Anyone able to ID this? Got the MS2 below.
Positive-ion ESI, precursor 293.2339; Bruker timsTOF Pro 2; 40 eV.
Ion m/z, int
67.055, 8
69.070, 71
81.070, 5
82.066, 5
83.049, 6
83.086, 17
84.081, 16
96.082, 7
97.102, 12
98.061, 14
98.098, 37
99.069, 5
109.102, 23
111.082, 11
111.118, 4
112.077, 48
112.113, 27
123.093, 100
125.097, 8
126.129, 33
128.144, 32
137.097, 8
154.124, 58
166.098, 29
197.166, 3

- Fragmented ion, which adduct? [M+H]+
- What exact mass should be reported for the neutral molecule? 292.2263
- Propose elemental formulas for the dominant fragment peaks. 154.124 C9H16NO+; 123.093 C7H11N2+; 69.070 C5H9+
- Any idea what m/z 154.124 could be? C9H16NO+
- Molecular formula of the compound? C16H28N4O
- How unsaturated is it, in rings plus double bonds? 5
- Any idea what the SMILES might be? Cc1c(CCNC(=O)N2CCC(C)CC(C)C2)cnn1C
